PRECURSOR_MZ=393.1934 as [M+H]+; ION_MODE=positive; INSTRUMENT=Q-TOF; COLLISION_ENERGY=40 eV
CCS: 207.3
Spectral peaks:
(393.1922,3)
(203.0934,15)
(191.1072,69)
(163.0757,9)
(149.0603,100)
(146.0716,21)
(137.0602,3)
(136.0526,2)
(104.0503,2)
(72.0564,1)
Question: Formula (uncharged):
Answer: C22H24N4O3
Question: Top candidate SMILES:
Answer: CC(C)C(NC(=O)Cn1cnc(-c2ccccc2)n1)c1ccc2c(c1)OCCO2
Question: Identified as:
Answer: N-[1-(2,3-dihydro-1,4-benzodioxin-6-yl)-2-methylpropyl]-2-(3-phenyl-1H-1,2,4-triazol-1-yl)acetamide
